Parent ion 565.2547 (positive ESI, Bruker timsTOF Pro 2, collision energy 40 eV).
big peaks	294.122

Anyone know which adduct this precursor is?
[2M+Na]+
Top-ranked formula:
C15H17N3O2
